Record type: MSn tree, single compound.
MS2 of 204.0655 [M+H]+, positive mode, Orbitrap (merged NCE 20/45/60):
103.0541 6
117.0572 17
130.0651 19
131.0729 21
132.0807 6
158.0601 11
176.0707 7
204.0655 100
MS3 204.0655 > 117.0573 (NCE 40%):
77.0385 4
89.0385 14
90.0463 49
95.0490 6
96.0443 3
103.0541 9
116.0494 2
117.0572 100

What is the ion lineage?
C11H10NO3+ -(C3H3O3)-> C8H7N+
FORMULA	C11H9NO3
SMILES	Cc1nc(-c2ccco2)ccc1C(=O)O
